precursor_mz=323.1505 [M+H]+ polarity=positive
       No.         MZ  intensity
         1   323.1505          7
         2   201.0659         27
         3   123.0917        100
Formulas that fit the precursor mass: C18H18N4O2 (+0.8 ppm), C13H19ClN8 (+3.4 ppm), C7H21ClF2N8O2 (-3.7 ppm); 21 CHNOPSFCl formulas within 5 ppm. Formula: C18H18N4O2. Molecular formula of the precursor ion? C18H19N4O2+. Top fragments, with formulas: 201.0659 C11H9N2O2+, 123.0917 C7H11N2+. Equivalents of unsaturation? 12. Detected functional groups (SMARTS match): amide, benzene ring, pyridine, pyrimidine. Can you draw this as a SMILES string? CN(Cc1ccccn1)C(=O)CCc1nc2ccccc2c(=O)[nH]1. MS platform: Orbitrap ID-X. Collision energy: 15% (normalized).
